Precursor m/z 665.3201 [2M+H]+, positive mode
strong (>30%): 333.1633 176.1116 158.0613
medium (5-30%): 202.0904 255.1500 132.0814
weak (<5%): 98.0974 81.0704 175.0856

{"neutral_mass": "332.1558", "formula": "C18H24N2O2S", "smiles": "CCS(=O)C1CCCC(NC(=O)c2c(C)[nH]c3ccccc23)C1", "name": "N-[3-(ethanesulfinyl)cyclohexyl]-2-methyl-1H-indole-3-carboxamide", "instrument": "Bruker timsTOF Pro 2", "collision_energy": "stepped 20/40/60 eV", "ccs": "252.3"}
